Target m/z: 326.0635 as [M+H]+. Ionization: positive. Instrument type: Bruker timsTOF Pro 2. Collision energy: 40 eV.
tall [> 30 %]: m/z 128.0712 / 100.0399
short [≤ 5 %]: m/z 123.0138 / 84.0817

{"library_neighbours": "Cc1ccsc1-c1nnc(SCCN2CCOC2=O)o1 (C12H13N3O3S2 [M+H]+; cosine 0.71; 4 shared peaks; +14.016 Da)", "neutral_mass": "325.0555", "candidate_formulas": "C13H15N3O3S2 (+2.3 ppm), C11H17FNO5PS (+4.0 ppm), C8H16ClN7OS2 (+4.9 ppm), C15H13F2NO3S (-6.8 ppm); 83 CHNOPSFCl formulas within 10 ppm", "formula": "C13H15N3O3S2", "precursor_ion": "C13H16N3O3S2+", "fragments": "128.0712 C6H10NO2+, 100.0399 C4H6NO2+, 84.0817 C5H10N+", "smiles": "Cc1ccsc1-c1nnc(SCCCN2CCOC2=O)o1"}
